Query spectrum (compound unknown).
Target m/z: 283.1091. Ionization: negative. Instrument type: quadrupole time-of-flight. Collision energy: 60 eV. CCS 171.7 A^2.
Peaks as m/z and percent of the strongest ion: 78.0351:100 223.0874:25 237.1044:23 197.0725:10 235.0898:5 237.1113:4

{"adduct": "[M-H]-", "formula": "C16H16N2O3", "groups": "carboxylic acid; amide; benzene ring; pyridine", "name": "2-methyl-2-[4-(pyridine-4-amido)phenyl]propanoic acid", "smiles": "c1(NC(=O)c2ccncc2)ccc(C(C)(C)C(=O)O)cc1"}
